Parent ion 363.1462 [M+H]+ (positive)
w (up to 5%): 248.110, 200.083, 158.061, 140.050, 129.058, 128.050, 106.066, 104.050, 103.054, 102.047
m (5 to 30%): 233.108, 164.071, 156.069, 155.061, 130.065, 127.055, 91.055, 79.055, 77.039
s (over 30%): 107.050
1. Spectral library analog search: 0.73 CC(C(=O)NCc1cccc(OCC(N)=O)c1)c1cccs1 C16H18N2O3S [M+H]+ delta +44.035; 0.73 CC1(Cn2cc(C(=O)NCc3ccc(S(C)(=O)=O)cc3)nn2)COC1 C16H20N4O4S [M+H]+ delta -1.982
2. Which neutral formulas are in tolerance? C20H18N4O3 (+2.9 ppm), C11H25Cl2FN6O2 (-3.0 ppm), C12H25F3N4OS2 (-9.0 ppm); 96 CHNOPSFCl formulas within 10 ppm
3. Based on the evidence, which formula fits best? C20H18N4O3
4. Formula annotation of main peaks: 156.069 C10H8N2+; 107.050 C7H7O+; 77.039 C6H5+
5. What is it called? N-{[3-(carbamoylmethoxy)phenyl]methyl}-6-phenylpyridazine-4-carboxamide
6. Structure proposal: NC(=O)COc1cccc(CNC(=O)c2cnnc(-c3ccccc3)c2)c1
7. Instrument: Bruker timsTOF Pro 2
8. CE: 60 eV
9. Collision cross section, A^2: 184.5
